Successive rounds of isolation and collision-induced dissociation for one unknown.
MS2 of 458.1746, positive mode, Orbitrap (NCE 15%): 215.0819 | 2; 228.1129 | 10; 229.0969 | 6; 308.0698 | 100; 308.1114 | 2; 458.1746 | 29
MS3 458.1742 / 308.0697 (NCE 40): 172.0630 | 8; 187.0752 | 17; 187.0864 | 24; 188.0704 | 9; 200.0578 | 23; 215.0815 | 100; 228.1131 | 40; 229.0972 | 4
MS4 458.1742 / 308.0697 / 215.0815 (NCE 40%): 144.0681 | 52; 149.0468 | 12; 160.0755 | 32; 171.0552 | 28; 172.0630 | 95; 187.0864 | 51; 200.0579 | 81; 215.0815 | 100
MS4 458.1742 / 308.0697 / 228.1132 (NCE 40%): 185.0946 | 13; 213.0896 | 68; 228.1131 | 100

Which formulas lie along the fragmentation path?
C23H28N3O5S+, minus C10H14O gives C13H14N3O4S+, minus CH3NO2S gives C12H11N2O2+
C23H28N3O5S+, minus C10H14O gives C13H14N3O4S+, minus O3S gives C13H14N3O+
ADDUCT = [M+H]+
FORMULA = C23H27N3O5S
SMILES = c1(OC)c(C)cc(S(=O)(=O)NCCn2nc(-c3ccc(OC)cc3)ccc2=O)c(C)c1C
